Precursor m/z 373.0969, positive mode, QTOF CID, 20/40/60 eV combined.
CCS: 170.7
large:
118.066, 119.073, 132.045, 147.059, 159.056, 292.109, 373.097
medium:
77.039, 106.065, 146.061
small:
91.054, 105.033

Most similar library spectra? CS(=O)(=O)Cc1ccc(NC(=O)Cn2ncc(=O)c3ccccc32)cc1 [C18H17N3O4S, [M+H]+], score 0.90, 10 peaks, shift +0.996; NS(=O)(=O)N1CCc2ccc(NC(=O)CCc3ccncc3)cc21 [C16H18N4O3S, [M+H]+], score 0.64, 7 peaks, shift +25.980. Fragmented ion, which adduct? [M+H]+. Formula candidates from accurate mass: C17H13F5N2O2 (-0.3 ppm), C17H16N4O4S (+1.1 ppm), C12H19ClF6N2S (+9.3 ppm); 148 CHNOPSFCl formulas within 10 ppm. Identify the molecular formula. C17H16N4O4S. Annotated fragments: 292.109 C17H14N3O2+; 159.056 C9H7N2O+; 146.061 C9H8NO+; 132.045 C8H6NO+; 119.073 C8H9N+; 118.066 C8H8N+; 106.065 C7H8N+; 77.039 C6H5+. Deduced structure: NS(=O)(=O)Cc1ccc(NC(=O)Cn2ncc(=O)c3ccccc32)cc1.
